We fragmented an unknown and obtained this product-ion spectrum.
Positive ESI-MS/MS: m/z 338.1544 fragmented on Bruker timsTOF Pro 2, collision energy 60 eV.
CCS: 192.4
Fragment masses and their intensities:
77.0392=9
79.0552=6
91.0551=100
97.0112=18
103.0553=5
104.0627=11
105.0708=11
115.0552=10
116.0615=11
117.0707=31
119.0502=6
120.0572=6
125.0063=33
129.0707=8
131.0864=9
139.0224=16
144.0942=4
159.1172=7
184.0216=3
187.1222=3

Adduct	[M+NH4]+
Neutral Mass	320.1195
Formula	C16H20N2O3S
Rdbe	8
Smiles	Cc1nonc1CS(=O)(=O)c1ccc(C2CCCCC2)cc1
